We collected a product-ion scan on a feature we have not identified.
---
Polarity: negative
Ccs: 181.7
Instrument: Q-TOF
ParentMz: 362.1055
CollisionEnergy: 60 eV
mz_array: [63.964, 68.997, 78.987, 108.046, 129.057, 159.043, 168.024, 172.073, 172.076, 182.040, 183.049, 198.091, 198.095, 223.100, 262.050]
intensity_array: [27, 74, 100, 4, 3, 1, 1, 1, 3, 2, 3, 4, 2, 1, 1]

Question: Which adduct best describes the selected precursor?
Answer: [M-H]-
Question: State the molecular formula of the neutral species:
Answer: C16H20F3NO3S
Question: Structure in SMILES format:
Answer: Cc1cc(S(C)(=O)=O)cc(C(=O)NC(C)(C2CC2)C(F)(F)F)c1C
